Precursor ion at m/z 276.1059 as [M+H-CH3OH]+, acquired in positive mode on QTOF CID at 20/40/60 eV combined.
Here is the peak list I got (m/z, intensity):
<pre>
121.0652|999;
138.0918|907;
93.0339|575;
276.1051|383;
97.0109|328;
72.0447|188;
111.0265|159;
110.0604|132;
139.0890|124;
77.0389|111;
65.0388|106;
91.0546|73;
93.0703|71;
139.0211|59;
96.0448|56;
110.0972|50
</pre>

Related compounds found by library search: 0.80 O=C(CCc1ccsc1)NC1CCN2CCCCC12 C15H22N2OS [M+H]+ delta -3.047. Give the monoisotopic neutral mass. 307.1242. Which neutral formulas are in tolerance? C16H19ClFN3 (-1.0 ppm), C16H21NO3S (+2.0 ppm), C10H21ClF3N3O2 (-8.5 ppm); 32 CHNOPSFCl formulas within 10 ppm. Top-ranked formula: C16H21NO3S. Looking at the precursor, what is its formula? C15H18NO2S+. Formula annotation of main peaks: 138.0918 C8H12NO+; 121.0652 C8H9O+; 97.0109 C5H5S+; 93.0339 C6H5O+; 72.0447 C3H6NO+. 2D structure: COC(=O)C1C2CCC(C2)C1NC(=O)CCc1ccsc1.
